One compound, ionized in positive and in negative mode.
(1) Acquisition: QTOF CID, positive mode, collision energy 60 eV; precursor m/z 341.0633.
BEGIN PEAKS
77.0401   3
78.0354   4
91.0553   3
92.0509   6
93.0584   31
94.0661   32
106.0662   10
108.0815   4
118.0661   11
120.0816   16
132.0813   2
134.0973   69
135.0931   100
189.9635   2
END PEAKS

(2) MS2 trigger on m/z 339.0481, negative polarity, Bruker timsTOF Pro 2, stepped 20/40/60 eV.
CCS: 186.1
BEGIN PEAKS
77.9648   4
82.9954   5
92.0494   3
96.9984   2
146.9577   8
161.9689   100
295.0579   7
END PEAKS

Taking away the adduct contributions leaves 340.0560 from 341.0633 as [M+H]+; 340.0554 from 339.0481 as [M-H]-.
Q: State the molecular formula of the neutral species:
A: C14H16N2O4S2
Q: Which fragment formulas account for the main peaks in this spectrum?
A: from the [M+H]+ precursor, 135.0931 C8H11N2+; 134.0973 C9H12N+; 120.0816 C8H10N+; 94.0661 C6H8N+; 93.0584 C6H7N+
Q: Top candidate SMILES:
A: Cc1ccc(C(C)(C)NS(=O)(=O)c2csc(C(=O)O)c2)cn1
